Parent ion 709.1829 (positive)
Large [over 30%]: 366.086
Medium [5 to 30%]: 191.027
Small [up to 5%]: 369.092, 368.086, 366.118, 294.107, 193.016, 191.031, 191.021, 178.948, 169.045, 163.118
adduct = [2M+Na]+
formula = C15H16F3N3OS
smiles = Cc1nc(CNC(=O)N(C)Cc2cc(F)c(F)c(F)c2)c(C)s1
instrument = Bruker timsTOF Pro 2
collision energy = 60 eV
ccs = 242.7
